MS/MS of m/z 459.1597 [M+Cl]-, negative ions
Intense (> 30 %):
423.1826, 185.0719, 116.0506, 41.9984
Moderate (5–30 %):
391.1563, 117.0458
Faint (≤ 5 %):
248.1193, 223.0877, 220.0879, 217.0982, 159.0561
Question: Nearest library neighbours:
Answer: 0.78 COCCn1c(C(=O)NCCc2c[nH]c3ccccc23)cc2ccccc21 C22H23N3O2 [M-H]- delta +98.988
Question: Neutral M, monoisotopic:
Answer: 424.1899
Question: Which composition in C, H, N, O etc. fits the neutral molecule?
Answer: C26H24N4O2
Question: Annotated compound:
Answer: N-[1H-benzimidazol-2-yl(phenyl)methyl]-1-(2-methoxyethyl)-1H-indole-2-carboxamide
Question: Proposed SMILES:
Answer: COCCn1c(C(=O)NC(c2ccccc2)c2nc3ccccc3[nH]2)cc2ccccc21
Question: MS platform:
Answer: Orbitrap ID-X, MSn scans merged into one pseudo-MS2
Question: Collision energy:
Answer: NCE 15/20/40/60 merged
